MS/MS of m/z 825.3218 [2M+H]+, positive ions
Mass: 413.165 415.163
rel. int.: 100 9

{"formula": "C21H24N4O3S", "precursor_ion": "C42H49N8O6S2+", "instrument": "Bruker timsTOF Pro 2", "collision_energy": "20 eV", "ccs": "282.8"}
